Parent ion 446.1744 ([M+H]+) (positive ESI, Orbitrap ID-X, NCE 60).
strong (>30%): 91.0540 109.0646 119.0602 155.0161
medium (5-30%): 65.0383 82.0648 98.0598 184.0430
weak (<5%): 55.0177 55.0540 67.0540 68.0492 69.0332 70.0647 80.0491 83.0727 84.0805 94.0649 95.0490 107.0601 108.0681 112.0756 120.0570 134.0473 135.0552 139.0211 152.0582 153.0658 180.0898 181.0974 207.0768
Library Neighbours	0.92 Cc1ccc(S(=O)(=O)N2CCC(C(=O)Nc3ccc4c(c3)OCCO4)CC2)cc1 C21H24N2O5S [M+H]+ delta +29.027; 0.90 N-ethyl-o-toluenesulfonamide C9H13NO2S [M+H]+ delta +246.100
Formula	C22H27N3O5S
Fragments	155.0161 C7H7O2S+; 119.0602 C7H7N2+; 91.0540 C7H7+
Groups	amide; sulfonamide; carbamate; benzene ring; piperidine
Smiles	c1cc(C)ccc1S(=O)(=O)N1CCC(C(=O)Nc2ccc(NC(=O)OCC)cc2)CC1
